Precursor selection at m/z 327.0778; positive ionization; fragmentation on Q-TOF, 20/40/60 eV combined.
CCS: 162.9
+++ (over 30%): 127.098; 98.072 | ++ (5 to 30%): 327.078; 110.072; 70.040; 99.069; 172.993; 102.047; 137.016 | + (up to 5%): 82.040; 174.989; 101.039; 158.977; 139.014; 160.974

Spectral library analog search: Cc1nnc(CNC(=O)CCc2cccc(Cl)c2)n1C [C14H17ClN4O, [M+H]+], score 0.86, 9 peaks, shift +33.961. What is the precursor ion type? [M+H]+. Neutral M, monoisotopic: 326.0701. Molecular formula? C14H16Cl2N4O. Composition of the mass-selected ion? C14H17Cl2N4O+. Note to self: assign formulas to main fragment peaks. 172.993 C8H7Cl2+; 137.016 C8H6Cl+; 127.098 C5H11N4+; 110.072 C5H8N3+; 102.047 C8H6+; 98.072 C4H8N3+; 82.040 C3H4N3+; 70.040 C2H4N3+. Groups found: amide; benzene ring; aryl chloride. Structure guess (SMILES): CCn1cnnc1CNC(=O)CCc1cccc(Cl)c1Cl. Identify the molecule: 3-(2,3-dichlorophenyl)-N-[(4-ethyl-4H-1,2,4-triazol-3-yl)methyl]propanamide.
